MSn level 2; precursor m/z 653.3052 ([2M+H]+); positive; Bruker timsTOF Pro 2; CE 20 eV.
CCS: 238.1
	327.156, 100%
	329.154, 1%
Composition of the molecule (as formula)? C16H18N6O2
Number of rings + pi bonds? 11
